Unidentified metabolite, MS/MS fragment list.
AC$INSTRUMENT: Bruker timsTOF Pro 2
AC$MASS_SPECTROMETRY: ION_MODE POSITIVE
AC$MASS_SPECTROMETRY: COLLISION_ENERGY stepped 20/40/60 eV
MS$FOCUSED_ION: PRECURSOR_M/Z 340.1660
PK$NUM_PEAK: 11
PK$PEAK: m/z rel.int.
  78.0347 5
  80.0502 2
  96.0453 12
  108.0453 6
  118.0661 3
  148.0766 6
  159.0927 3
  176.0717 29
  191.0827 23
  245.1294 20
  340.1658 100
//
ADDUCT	[M+H]+
FORMULA	C19H21N3O3
SMILES	O=C(C1CCOC1c1cccnc1)N1CCC(Oc2ccccn2)C1
